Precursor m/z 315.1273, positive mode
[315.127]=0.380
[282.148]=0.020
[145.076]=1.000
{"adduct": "[M+H]+", "formula": "C16H18N4OS", "fragments": "145.076 C9H9N2+", "smiles": "CCCc1cc(=O)nc(SCc2nc3ccccc3n2C)[nH]1", "instrument": "Orbitrap ID-X", "collision_energy": "NCE 20"}
